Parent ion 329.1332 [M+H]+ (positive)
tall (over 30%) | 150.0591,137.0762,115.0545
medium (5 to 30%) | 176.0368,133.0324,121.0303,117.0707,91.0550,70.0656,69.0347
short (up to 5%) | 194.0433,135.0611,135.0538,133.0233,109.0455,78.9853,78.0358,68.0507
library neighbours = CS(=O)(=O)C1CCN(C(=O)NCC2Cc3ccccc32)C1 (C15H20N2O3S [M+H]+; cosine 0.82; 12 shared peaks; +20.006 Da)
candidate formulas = C15H21FN2O3S (+0.7 ppm), C23H17FO (-1.3 ppm), C14H20N2O7 (-3.4 ppm), C10H25ClN6S2 (-3.5 ppm); 58 CHNOPSFCl formulas within 10 ppm
formula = C15H21FN2O3S
fragments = 150.0591 C5H12NO2S+; 137.0762 C9H10F+; 115.0545 C9H7+
diagnostic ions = 109.0455 = fluorobenzyl; 70.0656 = pyrrolinium (proline/pyrrolidine immonium)
smiles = Cc1ccc(C(C)NC(=O)N2CCC(S(C)(=O)=O)C2)cc1F
instrument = Bruker timsTOF Pro 2
collision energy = 40 eV
ccs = 247.6
